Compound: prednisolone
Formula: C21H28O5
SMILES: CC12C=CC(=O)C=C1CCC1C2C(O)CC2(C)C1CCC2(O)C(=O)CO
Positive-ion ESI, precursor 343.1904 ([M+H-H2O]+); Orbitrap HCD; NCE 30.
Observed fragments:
picco 121.065 int. 0.34 <C8H9O+>
picco 135.080 int. 0.20 <C9H11O+>
picco 147.080 int. 1.00 <C10H11O+>
picco 171.081 int. 0.34 <C12H11O+>
picco 173.096 int. 0.33 <C12H13O+>
picco 223.112 int. 0.18 <C16H15O+>
